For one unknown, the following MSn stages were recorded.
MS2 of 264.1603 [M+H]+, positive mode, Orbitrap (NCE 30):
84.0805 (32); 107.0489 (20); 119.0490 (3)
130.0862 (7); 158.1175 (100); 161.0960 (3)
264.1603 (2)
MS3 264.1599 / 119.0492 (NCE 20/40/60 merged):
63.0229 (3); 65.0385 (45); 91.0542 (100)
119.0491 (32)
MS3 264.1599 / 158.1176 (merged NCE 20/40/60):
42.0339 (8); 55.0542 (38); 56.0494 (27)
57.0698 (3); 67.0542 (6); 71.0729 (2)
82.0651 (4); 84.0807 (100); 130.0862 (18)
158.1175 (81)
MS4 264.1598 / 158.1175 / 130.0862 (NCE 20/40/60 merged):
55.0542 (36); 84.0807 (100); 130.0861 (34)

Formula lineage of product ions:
C15H22NO3+, minus C7H15NO2 gives C8H7O+
C15H22NO3+, minus C7H6O gives C8H16NO2+, minus C2H4 gives C6H12NO2+
Q: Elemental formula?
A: C15H21NO3
Q: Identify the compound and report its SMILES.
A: CCOC(=O)CN1Cc2ccccc2OC(C)(C)C1
